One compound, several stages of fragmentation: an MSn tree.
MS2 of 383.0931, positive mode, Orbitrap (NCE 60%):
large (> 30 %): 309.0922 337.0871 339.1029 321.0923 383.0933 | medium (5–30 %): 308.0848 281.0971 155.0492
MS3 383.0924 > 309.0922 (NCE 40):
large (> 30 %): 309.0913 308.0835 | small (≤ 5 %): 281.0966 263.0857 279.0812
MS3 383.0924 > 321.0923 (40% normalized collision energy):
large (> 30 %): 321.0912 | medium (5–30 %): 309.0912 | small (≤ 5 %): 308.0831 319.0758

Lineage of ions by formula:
C24H15O5+ -(C2H2O3)-> C22H13O2+
C24H15O5+ -(CH2O3)-> C23H13O2+
By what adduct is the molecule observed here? [M+H]+. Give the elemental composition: C24H14O5. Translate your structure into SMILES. O=C1OC2(c3ccc(O)cc3Oc3cc(O)ccc32)c2cccc3cccc1c23. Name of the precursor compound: Resorcinolnaphthalein.
